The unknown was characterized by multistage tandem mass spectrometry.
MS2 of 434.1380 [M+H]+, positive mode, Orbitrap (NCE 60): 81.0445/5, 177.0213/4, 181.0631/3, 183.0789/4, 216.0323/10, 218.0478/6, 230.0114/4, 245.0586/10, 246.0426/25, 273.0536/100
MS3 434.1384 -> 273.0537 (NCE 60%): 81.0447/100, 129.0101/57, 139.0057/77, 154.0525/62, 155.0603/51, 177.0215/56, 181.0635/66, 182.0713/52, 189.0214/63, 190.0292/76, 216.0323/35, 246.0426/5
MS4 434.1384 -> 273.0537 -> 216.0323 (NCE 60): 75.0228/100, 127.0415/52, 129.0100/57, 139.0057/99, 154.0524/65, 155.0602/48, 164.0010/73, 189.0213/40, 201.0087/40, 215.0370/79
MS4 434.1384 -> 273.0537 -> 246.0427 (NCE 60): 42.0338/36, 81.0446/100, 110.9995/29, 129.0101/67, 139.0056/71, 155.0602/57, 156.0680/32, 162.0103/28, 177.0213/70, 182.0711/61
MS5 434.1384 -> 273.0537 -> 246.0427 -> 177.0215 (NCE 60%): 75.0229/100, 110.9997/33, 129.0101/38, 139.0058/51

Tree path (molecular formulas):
C23H21ClN5O2+ -(C10H11NO)-> C13H10ClN4O+ -(CHN)-> C12H9ClN3O+
Based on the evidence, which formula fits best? C23H20ClN5O2. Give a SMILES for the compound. Cc1nn(CC(=O)N2CCCc3ccccc32)c(=O)c2c1cnn2-c1cccc(Cl)c1.
